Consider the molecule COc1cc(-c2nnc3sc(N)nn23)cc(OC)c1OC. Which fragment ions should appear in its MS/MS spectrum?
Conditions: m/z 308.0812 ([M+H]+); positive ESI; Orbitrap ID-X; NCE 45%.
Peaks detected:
59.990|100
132.044|13
178.050|35
193.073|42
194.081|73
205.030|24
247.052|98
251.036|44
262.039|16
274.039|15
292.050|28
308.081|40
